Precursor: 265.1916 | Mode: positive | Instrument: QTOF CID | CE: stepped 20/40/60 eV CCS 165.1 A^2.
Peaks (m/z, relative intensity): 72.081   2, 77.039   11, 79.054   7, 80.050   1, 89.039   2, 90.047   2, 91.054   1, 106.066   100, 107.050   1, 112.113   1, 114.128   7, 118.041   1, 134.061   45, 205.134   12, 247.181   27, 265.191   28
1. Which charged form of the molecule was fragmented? [M+H]+
2. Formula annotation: C15H24N2O2
3. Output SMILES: CC(C)N(Cc1ccc(C(N)=O)cc1)CC(C)(C)O
4. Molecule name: 4-{[(2-hydroxy-2-methylpropyl)(propan-2-yl)amino]methyl}benzamide
